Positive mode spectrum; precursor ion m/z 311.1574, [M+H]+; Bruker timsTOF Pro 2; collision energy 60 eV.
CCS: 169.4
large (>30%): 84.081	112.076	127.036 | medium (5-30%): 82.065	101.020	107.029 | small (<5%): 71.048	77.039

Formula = C16H20F2N2O2
Groups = amide; lactam; benzene ring; aryl fluoride
Smiles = CCN(Cc1ccc(F)cc1F)C(=O)C1CCCC(=O)N1C
